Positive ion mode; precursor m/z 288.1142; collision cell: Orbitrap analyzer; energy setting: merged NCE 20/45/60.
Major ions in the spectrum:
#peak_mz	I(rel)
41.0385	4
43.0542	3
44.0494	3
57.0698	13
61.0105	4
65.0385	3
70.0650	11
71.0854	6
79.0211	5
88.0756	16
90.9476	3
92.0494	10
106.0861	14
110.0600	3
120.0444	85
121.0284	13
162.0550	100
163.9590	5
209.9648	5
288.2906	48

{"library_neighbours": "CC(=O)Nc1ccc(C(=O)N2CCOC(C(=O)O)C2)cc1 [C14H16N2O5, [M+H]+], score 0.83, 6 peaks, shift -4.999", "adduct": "[M+H]+", "candidate_formulas": "C15H14FN3O2 (-0.3 ppm), C16H18NO2P (-2.1 ppm), C10H17F4N3S (-3.5 ppm), C9H20Cl2FN5 (-3.7 ppm); 16 CHNOPSFCl formulas within 5 ppm", "formula": "C15H14FN3O2", "fragments": "162.0550 C9H8NO2+, 120.0444 C7H6NO+, 92.0494 C6H6N+", "groups": "amide; aniline nitrogen; benzene ring; aryl fluoride", "smiles": "CC(=O)Nc1ccc(C(=O)Nc2ccc(F)cc2N)cc1"}
